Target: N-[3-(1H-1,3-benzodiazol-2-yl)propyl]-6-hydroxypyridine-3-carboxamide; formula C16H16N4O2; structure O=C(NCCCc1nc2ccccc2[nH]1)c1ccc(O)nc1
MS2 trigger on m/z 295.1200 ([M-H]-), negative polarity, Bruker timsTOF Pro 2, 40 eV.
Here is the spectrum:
94.0309  45% "C5H4NO-" | 119.0239  2% "C6H3N2O-" | 130.0538  17% "C8H6N2-" | 143.0596  2% | 144.0660  2% | 157.0762  3% "C10H9N2-" | 174.1036  100% "C10H12N3-" | 175.1115  2%
CCS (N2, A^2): 166.0
